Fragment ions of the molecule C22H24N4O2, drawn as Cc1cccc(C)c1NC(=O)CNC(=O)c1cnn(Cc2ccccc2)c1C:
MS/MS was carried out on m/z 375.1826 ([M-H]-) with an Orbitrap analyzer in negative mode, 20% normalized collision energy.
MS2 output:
375.181; 1.00 [C22H23N4O2-] / 254.092; 0.17 [C14H12N3O2-] / 203.082; 0.12 [C11H11N2O2-] / 120.081; 0.06 [C8H10N-]
